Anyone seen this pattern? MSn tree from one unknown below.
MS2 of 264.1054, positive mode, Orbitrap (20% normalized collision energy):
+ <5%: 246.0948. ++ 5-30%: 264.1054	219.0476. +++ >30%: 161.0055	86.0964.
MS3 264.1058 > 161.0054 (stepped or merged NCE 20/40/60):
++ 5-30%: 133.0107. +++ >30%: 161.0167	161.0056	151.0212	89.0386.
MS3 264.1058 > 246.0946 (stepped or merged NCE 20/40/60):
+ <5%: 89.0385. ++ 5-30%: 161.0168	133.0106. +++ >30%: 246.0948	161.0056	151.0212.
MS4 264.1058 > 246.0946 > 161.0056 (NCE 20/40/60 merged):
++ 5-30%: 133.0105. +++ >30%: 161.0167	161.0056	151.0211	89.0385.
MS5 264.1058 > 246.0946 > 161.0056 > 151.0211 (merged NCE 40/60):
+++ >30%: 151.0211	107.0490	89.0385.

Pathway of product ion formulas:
C14H18NO2S+ -(C5H13NO)-> C9H5OS+
C14H18NO2S+ -(H2O)-> C14H16NOS+ -(C5H11N)-> C9H5OS+
Question: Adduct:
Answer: [M+H]+
Question: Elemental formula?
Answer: C14H17NO2S
Question: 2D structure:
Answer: CCN(CC(C)O)C(=O)c1ccc2sccc2c1
